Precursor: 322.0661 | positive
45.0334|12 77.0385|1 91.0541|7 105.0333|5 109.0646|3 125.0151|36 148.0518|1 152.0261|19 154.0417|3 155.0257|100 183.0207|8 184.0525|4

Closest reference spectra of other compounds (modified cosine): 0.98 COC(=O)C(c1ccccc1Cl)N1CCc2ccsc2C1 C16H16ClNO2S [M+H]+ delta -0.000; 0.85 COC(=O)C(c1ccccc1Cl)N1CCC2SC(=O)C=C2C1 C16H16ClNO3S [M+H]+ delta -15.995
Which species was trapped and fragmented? [M+H]+
Exact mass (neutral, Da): 321.0590
Composition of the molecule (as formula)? C16H16ClNO2S
Assign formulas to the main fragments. 183.0207 C9H8ClO2+, 155.0257 C8H8ClO+, 152.0261 C8H7ClN+, 125.0151 C7H6Cl+, 45.0334 C2H5O+
Substructure-indicative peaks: 125.0151 = chlorobenzyl; 91.0541 = benzyl/tropylium
Which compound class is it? Organic acids and derivatives > Carboxylic acids and derivatives > Amino acids, peptides, and analogues
Functional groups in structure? ester, methoxy, tertiary amine, benzene ring, thiophene, aryl chloride
Which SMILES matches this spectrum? c1(C(C(=O)OC)N2CCc3sccc3C2)ccccc1Cl
Name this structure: clopidogrel
Instrument: Orbitrap ID-X
CE: 60% (normalized)
